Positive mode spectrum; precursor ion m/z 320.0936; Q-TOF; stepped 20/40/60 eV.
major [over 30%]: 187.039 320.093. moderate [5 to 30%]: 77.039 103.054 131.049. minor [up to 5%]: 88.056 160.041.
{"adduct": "[M+H]+", "formula": "C16H14FNO5", "smiles": "O=C(c1ccc(Oc2ccccc2)o1)N1CCC(F)(C(=O)O)C1"}
